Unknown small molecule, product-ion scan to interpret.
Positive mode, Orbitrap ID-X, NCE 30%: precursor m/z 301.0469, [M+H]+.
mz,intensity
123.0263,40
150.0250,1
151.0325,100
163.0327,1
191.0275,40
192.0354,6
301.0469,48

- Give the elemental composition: C15H12N2OS2
- Any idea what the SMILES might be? O=C(CSc1ccccc1)Nc1ccc2scnc2c1
